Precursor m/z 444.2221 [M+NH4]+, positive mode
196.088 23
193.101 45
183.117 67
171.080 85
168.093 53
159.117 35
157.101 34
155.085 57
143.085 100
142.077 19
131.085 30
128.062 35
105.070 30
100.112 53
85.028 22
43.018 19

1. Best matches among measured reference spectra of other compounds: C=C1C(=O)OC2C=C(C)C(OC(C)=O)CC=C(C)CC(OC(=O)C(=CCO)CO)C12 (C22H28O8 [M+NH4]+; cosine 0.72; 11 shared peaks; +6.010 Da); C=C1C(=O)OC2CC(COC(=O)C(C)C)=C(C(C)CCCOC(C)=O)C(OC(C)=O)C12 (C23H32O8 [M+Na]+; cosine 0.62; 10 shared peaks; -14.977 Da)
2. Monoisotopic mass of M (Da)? 426.1890
3. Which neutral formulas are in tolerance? C21H30O9 (-1.7 ppm), C12H30ClF3N8OS (-5.0 ppm), C21H34Cl2F2O2 (-5.0 ppm); 75 CHNOPSFCl formulas within 5 ppm
4. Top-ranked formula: C21H30O9
5. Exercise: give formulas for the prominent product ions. 183.117 C14H15+; 171.080 C12H11O+; 143.085 C11H11+
6. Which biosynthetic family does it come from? Terpenoids > Sesquiterpenoids > Guaiane sesquiterpenoids
7. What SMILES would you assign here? C=C1C(=O)OC2C1CCC(C)(O)C1CC(OC3OC(CO)C(O)C(O)C3O)C(=C)C21
8. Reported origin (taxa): Ixeris repens, Taraxacum platycarpum, Taraxacum officinale, Taraxacum laevigatum and others
9. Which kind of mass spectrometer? Orbitrap ID-X
10. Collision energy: NCE 60
